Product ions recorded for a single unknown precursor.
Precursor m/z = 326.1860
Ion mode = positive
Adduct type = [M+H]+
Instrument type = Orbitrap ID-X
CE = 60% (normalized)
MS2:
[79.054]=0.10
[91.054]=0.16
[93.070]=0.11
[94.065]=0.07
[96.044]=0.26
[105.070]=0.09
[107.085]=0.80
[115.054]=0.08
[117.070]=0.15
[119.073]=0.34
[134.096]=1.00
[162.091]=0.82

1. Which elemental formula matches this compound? C19H23N3O2
2. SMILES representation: C1CC(Oc2ccccn2)CN1C(=O)c1ccc(C(C)C)nc1C
